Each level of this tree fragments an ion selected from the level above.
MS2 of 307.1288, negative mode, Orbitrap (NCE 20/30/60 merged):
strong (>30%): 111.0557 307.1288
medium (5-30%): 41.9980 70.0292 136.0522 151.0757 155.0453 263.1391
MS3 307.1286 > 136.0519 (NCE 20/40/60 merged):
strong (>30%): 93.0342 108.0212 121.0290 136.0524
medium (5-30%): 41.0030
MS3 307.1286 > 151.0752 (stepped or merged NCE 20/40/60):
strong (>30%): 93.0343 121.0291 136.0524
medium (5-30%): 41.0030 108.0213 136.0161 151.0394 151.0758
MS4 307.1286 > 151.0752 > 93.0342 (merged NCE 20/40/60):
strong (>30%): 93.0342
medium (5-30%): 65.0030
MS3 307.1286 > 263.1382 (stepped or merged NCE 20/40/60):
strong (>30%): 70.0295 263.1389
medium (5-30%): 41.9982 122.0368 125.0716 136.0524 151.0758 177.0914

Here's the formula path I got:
C15H19N2O5- -(C7H11N2O3)-> C8H8O2-
C15H19N2O5- -(CO2)-> C14H19N2O3-
1. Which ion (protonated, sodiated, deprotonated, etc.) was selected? [M-H]-
2. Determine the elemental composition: C15H20N2O5
3. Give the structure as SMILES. COc1cc(CN2CCNC(=O)C2CC(=O)O)cc(OC)c1
